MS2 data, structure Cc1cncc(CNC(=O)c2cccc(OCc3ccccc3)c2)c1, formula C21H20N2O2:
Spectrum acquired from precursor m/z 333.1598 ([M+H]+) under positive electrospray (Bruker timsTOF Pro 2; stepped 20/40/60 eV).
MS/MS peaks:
<peaks>
moz 91.0548 | i 13;
moz 93.0340 | i 7;
moz 94.0657 | i 6;
moz 121.0290 | i 21;
moz 121.0766 | i 49;
moz 242.1055 | i 20;
moz 333.1610 | i 100
</peaks>
CCS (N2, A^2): 188.7
